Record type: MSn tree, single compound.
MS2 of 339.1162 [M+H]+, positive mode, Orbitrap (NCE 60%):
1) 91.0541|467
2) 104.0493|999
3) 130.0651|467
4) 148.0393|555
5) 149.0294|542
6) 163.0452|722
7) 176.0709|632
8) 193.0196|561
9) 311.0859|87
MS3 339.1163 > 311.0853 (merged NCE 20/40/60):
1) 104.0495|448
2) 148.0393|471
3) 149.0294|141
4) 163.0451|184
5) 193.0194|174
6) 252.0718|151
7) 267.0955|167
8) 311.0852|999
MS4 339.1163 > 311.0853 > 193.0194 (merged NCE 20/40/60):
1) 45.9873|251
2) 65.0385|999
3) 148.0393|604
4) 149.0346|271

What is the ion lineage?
C19H19N2O2S+ -(C2H4)-> C17H15N2O2S+
Give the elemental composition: C19H18N2O2S. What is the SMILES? c1cccc(-c2nc(N(C)c3ccc(C(=O)OCC)cc3)cs2)c1. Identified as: Neuropathiazol.
